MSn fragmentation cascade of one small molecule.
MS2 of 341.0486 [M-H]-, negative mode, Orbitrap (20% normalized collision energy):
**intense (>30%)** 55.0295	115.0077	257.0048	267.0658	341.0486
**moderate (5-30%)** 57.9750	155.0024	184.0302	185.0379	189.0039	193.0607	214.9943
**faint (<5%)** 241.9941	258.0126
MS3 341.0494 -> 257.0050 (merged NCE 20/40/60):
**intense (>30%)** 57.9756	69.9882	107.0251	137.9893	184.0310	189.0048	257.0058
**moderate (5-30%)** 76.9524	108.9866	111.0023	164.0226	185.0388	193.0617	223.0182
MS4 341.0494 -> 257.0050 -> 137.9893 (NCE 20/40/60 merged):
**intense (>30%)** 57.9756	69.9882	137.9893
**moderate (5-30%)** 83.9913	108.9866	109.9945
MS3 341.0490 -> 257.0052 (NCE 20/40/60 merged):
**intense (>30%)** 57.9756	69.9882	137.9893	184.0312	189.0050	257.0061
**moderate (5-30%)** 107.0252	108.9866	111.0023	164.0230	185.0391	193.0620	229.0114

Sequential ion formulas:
C11H13N6O3S2- -(C2H4N4)-> C9H9N2O3S2- -(C4H7O2S)-> C5H2N2OS-
{"formula": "C11H14N6O3S2", "smiles": "CCOC(=O)c1sc(NC(=O)CSc2nnnn2C)nc1C"}
